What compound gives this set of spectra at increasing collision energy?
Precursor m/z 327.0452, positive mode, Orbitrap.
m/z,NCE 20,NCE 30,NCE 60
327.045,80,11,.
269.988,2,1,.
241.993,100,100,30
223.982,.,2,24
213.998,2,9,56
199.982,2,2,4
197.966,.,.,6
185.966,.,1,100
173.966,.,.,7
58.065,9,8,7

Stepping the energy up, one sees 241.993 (C8H9BrN3O+) lose its lead to 185.966 (C5H5BrN3+).
{"adduct": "[M+H]+", "fragments": "241.993 C8H9BrN3O+, 223.982 C8H7BrN3+, 213.998 C7H9BrN3+, 185.966 C5H5BrN3+", "formula": "C12H15BrN4O2", "smiles": "O=C(NC1CC1)C1CN(c2ncc(Br)cn2)CCO1"}
